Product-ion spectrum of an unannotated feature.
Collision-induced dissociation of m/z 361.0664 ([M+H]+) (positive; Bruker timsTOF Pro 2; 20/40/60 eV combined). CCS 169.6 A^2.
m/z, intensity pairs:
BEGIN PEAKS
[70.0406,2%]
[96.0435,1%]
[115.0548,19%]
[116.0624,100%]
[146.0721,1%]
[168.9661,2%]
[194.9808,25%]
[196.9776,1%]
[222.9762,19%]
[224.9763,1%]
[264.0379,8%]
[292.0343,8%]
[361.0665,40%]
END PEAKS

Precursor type [M+H]+; M(neutral) = 361.0664 - 1.0073 = 360.0591 Da.
Elemental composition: C16H17BrN4O, +1.5 ppm, RDBE 10.
Main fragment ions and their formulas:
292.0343 C14H15BrNO+, loss of C2H3N3
264.0379 C13H15BrN+, loss of C3H3N3O
222.9762 C10H8BrO+, loss of C6H10N4
194.9808 C9H8Br+, loss of C7H10N4O
116.0624 C9H8+, loss of C7H10BrN4O
115.0548 C9H7+, loss of C7H11BrN4O
Putative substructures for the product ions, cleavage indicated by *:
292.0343 *C1CCN(C(=O)C2(c3ccc(Br)cc3)CC2)C1
222.9762 *C(=O)C1(c2ccc(Br)cc2)CC1
194.9808 *C1(c2ccc(Br)cc2)CC1
116.0624 *c1ccc(C2(*)CC2)cc1
The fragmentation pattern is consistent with C1CC1(C(=O)N1CCC(n2cncn2)C1)c1ccc(Br)cc1, formula C16H17BrN4O.
